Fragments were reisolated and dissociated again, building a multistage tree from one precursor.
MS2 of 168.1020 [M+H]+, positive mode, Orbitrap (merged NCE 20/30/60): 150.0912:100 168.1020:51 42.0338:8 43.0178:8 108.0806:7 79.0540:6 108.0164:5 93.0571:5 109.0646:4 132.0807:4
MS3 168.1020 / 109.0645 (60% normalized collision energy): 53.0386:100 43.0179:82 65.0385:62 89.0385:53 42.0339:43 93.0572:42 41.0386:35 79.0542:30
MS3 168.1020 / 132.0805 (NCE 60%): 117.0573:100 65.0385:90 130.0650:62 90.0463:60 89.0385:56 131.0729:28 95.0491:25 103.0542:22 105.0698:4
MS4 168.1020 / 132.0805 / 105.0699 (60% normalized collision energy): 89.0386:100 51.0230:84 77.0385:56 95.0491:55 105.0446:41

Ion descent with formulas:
C9H14NO2+, minus C2H5NO gives C7H9O+
C9H14NO2+, minus H4O2 gives C9H10N+, minus CHN gives C8H9+
Question: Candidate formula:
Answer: C9H13NO2
Question: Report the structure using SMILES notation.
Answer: CC(=O)C1=C(C)NC(C)CC1=O
Question: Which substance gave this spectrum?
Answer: (2R)-5-acetyl-2,6-dimethyl-2,3-dihydro-1H-pyridin-4-one
